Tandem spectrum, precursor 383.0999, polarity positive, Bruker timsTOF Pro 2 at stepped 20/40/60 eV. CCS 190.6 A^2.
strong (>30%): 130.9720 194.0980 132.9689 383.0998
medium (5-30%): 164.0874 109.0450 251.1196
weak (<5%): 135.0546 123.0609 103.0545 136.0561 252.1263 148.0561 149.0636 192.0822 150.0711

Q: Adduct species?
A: [M+H]+
Q: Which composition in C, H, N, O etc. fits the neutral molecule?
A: C18H20ClFN2O2S
Q: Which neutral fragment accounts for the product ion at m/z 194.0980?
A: C7H8ClNOS
Q: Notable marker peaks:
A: 109.0450 = fluorobenzyl
Q: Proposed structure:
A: CN(Cc1ccc(Cl)s1)C(=O)CN1CCOC(c2ccccc2F)C1
Q: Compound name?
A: N-[(5-chlorothiophen-2-yl)methyl]-2-[2-(2-fluorophenyl)morpholin-4-yl]-N-methylacetamide
